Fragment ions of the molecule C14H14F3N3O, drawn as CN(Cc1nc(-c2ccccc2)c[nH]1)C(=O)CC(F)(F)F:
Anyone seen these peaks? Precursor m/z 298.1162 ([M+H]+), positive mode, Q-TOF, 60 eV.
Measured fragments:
77.0390 <12%> C6H5+
103.0550 <100%>
104.0502 <27%> C4H7FNO+
116.0503 <4%> C5H7FNO+
117.0580 <16%> C5H8FNO+
130.0661 <16%>
140.0501 <3%>
157.0768 <27%>
CCS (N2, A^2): 165.0
